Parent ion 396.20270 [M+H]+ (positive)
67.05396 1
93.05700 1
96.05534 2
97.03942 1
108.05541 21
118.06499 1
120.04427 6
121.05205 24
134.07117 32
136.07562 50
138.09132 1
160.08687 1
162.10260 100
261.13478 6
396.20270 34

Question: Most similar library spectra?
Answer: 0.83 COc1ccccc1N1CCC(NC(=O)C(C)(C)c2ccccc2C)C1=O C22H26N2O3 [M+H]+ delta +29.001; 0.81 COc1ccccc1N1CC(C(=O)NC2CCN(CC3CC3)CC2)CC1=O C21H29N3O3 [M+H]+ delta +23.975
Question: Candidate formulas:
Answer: C21H25N5O3 (-0.8 ppm), C13H27ClFN9O2 (-1.5 ppm), C18H31F2NO4S (+3.1 ppm), C10H27F2N7O7 (+3.6 ppm), C11H26ClF4N9 (+4.7 ppm); 32 CHNOPSFCl formulas within 5 ppm
Question: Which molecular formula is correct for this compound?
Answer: C21H25N5O3
Question: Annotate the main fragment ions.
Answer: 261.13478 C13H17N4O2+, 162.10260 C9H12N3+, 136.07562 C8H10NO+, 134.07117 C7H8N3+, 121.05205 C7H7NO+, 120.04427 C7H6NO+, 108.05541 C5H6N3+
Question: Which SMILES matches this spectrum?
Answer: COc1ccccc1N1CC(C(=O)NC2CCCN(c3ncccn3)C2)CC1=O
Question: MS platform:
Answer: Orbitrap ID-X
Question: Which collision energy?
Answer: stepped or merged NCE 20/45/60
